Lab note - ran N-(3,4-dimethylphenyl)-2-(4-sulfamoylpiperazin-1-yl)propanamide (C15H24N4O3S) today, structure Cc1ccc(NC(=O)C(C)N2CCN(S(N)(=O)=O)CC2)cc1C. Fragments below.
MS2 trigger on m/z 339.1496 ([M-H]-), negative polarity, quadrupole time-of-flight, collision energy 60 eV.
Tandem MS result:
77.966/68
120.082/100
174.093/76
260.178/6
